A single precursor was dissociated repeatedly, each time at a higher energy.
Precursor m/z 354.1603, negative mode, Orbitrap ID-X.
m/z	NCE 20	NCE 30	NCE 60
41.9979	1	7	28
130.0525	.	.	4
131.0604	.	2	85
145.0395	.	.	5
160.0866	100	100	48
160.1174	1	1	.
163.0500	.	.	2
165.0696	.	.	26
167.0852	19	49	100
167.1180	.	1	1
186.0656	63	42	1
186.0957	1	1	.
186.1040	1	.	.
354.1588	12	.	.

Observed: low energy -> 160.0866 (C9H10N3-) base peak; high energy -> 167.0852 (C13H11-) base peak.
Adduct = [M-H]-
Fragments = 186.0656 C10H8N3O-; 167.0852 C13H11-; 165.0696 C13H9-; 160.0866 C9H10N3-; 131.0604 C8H7N2-; 41.9979 CNO-
Formula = C23H21N3O
Smiles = O=C(NCCc1nc2ccccc2[nH]1)C(c1ccccc1)c1ccccc1
